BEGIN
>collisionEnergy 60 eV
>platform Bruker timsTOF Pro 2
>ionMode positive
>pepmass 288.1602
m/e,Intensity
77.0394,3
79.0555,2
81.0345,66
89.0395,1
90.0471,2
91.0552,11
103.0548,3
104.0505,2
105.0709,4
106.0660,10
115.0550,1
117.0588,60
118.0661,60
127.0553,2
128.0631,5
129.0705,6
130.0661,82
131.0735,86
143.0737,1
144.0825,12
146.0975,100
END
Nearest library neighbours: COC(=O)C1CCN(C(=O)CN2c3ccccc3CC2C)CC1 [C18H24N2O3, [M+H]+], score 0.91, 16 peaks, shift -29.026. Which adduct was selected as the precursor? [M+H]+. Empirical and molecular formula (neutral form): C17H21NO3. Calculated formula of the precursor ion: C17H22NO3+. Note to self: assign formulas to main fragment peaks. 146.0975 C10H12N+, 131.0735 C9H9N+, 130.0661 C9H8N+, 118.0661 C8H8N+, 81.0345 C5H5O+. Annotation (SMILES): CC1Cc2ccccc2N1CC(O)COCc1ccco1.
